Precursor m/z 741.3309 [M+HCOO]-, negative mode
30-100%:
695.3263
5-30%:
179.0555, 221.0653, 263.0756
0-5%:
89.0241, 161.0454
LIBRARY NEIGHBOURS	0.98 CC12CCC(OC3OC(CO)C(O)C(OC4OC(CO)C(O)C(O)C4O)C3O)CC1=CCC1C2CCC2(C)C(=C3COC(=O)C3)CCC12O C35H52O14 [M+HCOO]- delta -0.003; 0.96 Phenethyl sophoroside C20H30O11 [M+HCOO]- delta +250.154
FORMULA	C35H52O14
FRAGMENTS	695.3263 C35H51O14-, 263.0756 C10H15O8-, 221.0653 C8H13O7-, 179.0555 C6H11O6-, 161.0454 C6H9O5-, 89.0241 C3H5O3-
NEUTRAL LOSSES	CH2O2 (formic acid from the adduct) to 695.3263
NAME	Xysmalorin
SMILES	CC12CCC(OC3OC(CO)C(O)C(O)C3OC3OC(CO)C(O)C(O)C3O)CC1=CCC1C2CCC2(C)C(C3=CC(=O)OC3)CCC12O
INSTRUMENT	Orbitrap ID-X
COLLISION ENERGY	NCE 15%
